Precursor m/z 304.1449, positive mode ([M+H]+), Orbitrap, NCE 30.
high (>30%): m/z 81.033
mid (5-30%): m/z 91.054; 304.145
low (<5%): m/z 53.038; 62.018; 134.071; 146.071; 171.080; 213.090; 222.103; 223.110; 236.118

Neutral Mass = 303.1372
Precursor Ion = C19H18N3O+
Fragments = 236.118 C15H14N3+, 213.090 C12H11N3O+, 91.054 C7H7+, 81.033 C5H5O+
Diagnostic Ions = 91.054 = benzyl/tropylium
Formula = C19H17N3O
Rdbe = 13
Class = Benzimidazoles
Smiles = c1ccc(Cn2c(NCc3ccco3)nc3ccccc32)cc1
